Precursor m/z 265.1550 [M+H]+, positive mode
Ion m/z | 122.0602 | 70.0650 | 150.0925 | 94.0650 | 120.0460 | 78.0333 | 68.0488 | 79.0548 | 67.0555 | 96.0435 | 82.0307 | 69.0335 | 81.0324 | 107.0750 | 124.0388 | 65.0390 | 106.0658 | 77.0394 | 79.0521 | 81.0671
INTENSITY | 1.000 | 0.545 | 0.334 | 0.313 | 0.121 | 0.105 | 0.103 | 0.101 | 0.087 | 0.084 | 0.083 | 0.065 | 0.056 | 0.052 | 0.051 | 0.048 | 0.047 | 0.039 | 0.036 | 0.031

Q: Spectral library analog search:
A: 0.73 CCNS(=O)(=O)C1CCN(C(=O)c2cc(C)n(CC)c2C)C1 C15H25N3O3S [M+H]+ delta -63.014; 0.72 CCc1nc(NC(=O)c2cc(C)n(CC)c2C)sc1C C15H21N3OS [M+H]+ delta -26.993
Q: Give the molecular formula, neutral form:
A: C14H20N2O3
Q: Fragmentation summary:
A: 150.0925 C9H12NO+; 122.0602 C7H8NO+; 70.0650 C4H8N+
Q: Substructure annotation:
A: carboxylic acid, amide, pyrrolidine
Q: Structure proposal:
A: CCn1c(C)cc(C(=O)N2CCC(C(=O)O)C2)c1C
Q: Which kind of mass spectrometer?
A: Bruker timsTOF Pro 2
Q: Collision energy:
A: 60 eV
Q: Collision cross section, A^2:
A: 161.4
